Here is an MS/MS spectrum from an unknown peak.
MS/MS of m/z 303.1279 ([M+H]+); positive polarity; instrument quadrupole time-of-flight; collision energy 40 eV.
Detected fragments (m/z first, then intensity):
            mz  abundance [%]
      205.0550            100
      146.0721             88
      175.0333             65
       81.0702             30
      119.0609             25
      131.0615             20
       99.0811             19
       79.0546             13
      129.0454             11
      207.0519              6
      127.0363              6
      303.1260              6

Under [M+H]+, neutral M equals 303.1279 - 1.0073 = 302.1206 Da.
Elemental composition C15H18N4OS (+1.6 ppm, RDBE 9), picked from 40 formulas within 10 ppm.
What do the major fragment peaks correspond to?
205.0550 C9H9N4S+, loss of C6H10O
99.0811 C6H11O+, loss of C9H8N4S
81.0702 C6H9+, loss of C9H10N4OS
79.0546 C6H7+, loss of C9H12N4OS
Correct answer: Cn1c2ccccc2n2c(SCC3CCCCO3)nnc12 with formula C15H18N4OS
